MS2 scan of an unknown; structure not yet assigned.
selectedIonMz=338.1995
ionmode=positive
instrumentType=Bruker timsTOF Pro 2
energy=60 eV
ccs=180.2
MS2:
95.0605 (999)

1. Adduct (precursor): [M+H]+
2. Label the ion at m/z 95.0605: C5H7N2+
3. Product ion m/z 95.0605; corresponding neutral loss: C11H18FN3O2
4. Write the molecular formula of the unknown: C16H24FN5O2
5. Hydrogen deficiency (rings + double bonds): 7
6. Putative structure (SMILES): CNC(=O)C1(C(=O)NCC2CC(F)CN2Cc2cnn(C)c2)CC1
